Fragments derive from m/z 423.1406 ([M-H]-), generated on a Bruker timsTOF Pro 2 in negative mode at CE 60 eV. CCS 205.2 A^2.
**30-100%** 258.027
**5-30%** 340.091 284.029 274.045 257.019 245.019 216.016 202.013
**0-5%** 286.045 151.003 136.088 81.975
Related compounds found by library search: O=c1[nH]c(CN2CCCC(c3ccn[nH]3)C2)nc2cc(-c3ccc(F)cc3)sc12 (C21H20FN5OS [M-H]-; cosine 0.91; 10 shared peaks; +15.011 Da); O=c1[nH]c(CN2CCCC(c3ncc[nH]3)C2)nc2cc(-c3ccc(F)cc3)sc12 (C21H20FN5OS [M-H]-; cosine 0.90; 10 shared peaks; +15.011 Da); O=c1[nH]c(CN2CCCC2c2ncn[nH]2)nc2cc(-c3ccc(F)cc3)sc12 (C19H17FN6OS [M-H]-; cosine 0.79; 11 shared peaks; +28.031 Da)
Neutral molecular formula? C21H21FN6OS
Precursor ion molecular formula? C21H20FN6OS-
What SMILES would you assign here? Cc1nc(C2CCCN(Cc3nc4cc(-c5ccc(F)cc5)sc4c(=O)[nH]3)C2)n[nH]1
